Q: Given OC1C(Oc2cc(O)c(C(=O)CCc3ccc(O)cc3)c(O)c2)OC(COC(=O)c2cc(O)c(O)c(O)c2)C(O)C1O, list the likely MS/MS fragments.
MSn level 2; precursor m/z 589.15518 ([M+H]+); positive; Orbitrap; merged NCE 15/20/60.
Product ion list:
strong (>30%): 153.01809 [C7H5O4+] 107.04881 [C7H7O+] 275.09155 [C15H15O5+] 315.07126 [C13H15O9+] 171.02897 [C7H7O5+]
medium (5-30%): 297.06073 [C13H13O8+] 169.04955 [C8H9O4+] 127.03878 [C6H7O3+] 81.03313 [C5H5O+] 151.03863 [C8H7O3+] 317.10217 [C17H17O6+] 143.03371 [C6H7O4+] 97.02820 [C5H5O2+] 109.02803 [C6H5O2+] 125.02294 [C6H5O3+]
weak (<5%): 145.04961 [C6H9O4+]
